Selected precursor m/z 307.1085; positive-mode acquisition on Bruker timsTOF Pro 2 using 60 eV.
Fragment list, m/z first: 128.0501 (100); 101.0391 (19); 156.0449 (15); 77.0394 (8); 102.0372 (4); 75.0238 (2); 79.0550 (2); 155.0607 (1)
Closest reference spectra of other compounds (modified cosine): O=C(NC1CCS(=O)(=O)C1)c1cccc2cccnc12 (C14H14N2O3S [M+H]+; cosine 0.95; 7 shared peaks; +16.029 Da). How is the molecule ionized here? [M+H]+. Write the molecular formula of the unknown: C18H14N2O3. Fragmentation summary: 156.0449 C10H6NO+; 128.0501 C9H6N+; 101.0391 C8H5+; 77.0394 C6H5+. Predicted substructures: carboxylic acid, amide, benzene ring, pyridine. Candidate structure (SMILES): O=C(NC(C(=O)O)c1ccccc1)c1cccc2cccnc12.
